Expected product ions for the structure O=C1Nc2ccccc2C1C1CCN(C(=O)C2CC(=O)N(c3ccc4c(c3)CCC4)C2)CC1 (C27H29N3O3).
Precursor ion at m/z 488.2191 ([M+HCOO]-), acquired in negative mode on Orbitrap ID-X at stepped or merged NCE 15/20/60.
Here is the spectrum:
98.0242 40.3
110.0242 8.1
131.0371 40.0
132.0449 18.6
132.0813 5.1
135.0305 19.3
158.0605 48.2
170.0605 4.5
184.0761 4.8
186.0918 20.0
198.0917 5.1
215.1183 97.0
226.0867 2.7
283.1447 9.8
442.2137 100.0
